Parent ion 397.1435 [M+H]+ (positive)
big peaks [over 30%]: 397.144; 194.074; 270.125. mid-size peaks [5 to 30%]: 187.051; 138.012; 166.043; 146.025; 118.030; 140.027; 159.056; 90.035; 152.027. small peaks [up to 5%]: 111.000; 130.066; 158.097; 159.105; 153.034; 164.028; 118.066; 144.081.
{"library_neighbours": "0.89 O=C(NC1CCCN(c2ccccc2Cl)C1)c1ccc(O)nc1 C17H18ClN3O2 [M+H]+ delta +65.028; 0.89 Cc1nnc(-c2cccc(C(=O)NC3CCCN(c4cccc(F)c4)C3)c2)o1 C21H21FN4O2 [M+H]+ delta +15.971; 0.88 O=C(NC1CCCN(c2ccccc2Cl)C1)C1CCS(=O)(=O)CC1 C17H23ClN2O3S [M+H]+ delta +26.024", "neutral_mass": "396.1353", "candidate_formulas": "C21H21ClN4O2 (+2.3 ppm), C20H29O2PS2 (+4.0 ppm), C24H17FN4O (-6.1 ppm), C13H18FN10O2P (+6.7 ppm), C15H25ClF4O5 (+9.0 ppm); 157 CHNOPSFCl formulas within 10 ppm", "formula": "C21H21ClN4O2", "fragments": "270.125 C15H16N3O2+, 194.074 C11H13ClN+, 166.043 C9H9ClN+, 138.012 C7H5ClN+, 118.030 C7H4NO+", "smiles": "c1c(C(=O)NC2CCCN(c3ccccc3Cl)C2)cccc1-c1nnc(C)o1", "instrument": "Bruker timsTOF Pro 2", "collision_energy": "20/40/60 eV combined", "ccs": "201.1"}
